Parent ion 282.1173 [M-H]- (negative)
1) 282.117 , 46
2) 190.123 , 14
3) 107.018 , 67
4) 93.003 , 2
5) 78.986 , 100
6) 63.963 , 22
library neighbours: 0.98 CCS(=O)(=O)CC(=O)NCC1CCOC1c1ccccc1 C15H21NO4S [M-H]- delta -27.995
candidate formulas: C12H15F2N5O (+0.4 ppm), C14H21NO3S (+1.3 ppm), C14H18FNO4 (+9.1 ppm); 20 CHNOPSFCl formulas within 10 ppm
formula: C14H21NO3S
fragments: 190.123 C12H16NO-, 107.018 C3H7O2S-, 78.986 CH3O2S-, 63.963 O2S-
smiles: CCS(=O)(=O)CC(=O)NCc1cccc(C(C)C)c1
instrument: Bruker timsTOF Pro 2
collision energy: 20/40/60 eV combined
ccs: 172.3
